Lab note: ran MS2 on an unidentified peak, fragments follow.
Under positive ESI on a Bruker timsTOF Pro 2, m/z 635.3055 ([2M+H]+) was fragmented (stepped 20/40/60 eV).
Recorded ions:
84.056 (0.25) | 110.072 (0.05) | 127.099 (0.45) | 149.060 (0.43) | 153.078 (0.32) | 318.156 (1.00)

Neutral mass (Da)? 317.1488
Major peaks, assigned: 318.156 C15H20N5O3+; 153.078 C6H9N4O+; 149.060 C9H9O2+; 127.099 C5H11N4+; 84.056 C3H6N3+
Formula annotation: C15H19N5O3
Which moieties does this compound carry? urea; benzene ring
Identify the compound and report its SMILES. CC(NC(=O)NCc1ccc2c(c1)OCCO2)c1nncn1C
